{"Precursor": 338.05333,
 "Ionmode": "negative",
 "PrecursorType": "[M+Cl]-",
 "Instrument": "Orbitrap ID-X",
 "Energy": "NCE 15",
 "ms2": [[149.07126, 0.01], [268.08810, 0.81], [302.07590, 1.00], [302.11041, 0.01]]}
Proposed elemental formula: C15H14FN3OS. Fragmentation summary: 302.07590 C15H13FN3OS-. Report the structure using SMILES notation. CC(=O)Nc1ccc(NC(=S)Nc2ccc(F)cc2)cc1.
